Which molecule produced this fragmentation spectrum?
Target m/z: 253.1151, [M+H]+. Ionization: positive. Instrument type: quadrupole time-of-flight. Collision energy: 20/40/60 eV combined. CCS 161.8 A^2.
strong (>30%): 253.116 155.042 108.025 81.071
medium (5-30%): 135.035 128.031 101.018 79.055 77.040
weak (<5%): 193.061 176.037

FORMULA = C13H14F2N2O
SMILES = C1CC(O)CCC1Nc1c(F)cc(C#N)cc1F
